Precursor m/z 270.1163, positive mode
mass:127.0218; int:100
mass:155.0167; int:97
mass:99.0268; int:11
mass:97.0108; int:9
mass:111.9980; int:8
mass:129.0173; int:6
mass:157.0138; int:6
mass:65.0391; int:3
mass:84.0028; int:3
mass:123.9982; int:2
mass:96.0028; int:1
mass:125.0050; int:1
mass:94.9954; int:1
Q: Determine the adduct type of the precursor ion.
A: [M+H]+
Q: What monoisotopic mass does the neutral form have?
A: 269.1086
Q: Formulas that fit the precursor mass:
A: C13H19NO3S (+1.7 ppm), C8H20ClN5OS (+4.9 ppm), C14H12FN5 (+5.0 ppm), C11H16FN5S (-7.5 ppm), C9H19NO8 (-7.6 ppm); 16 CHNOPSFCl formulas within 10 ppm
Q: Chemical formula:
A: C13H19NO3S
Q: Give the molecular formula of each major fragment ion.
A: 155.0167 C7H7O2S+, 127.0218 C6H7OS+, 111.9980 C5H4OS+, 99.0268 C5H7S+, 97.0108 C5H5S+
Q: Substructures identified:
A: ester, alcohol, methoxy, secondary amine, thiophene
Q: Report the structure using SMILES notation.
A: C(=O)(OC)c1ccc(CNC2CCCCC2O)s1
Q: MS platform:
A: Bruker timsTOF Pro 2
Q: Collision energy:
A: 40 eV
Q: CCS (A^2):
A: 165.8
